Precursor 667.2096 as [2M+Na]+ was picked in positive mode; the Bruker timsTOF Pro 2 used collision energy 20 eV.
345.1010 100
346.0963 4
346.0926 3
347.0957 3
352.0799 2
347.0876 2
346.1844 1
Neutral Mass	322.1100
Formula	C14H18N4O3S
Rdbe	8
